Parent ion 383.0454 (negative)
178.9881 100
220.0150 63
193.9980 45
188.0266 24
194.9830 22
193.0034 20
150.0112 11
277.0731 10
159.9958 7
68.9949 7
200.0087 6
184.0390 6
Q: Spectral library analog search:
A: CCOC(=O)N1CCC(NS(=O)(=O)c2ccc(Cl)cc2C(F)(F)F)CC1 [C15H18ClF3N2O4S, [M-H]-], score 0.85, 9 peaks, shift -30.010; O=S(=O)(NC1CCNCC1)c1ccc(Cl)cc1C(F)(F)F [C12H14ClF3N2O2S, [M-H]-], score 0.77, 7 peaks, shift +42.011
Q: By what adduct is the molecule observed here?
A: [M-H]-
Q: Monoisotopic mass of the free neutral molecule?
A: 384.0522
Q: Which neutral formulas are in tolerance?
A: C14H16ClF3N2O3S (+1.2 ppm), C8H19Cl2FN6O4S (-5.9 ppm), C11H20ClF3N2O3S2 (-7.6 ppm); 214 CHNOPSFCl formulas within 10 ppm
Q: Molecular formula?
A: C14H16ClF3N2O3S
Q: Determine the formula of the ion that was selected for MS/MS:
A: C14H15ClF3N2O3S-
Q: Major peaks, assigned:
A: 178.9881 C7H3ClF3-, 68.9949 CF3-
Q: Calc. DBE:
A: 6
Q: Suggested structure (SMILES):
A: CC(=O)N1CCC(NS(=O)(=O)c2ccc(Cl)cc2C(F)(F)F)CC1
Q: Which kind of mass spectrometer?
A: Bruker timsTOF Pro 2
Q: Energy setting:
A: 60 eV
Q: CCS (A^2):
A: 179.0
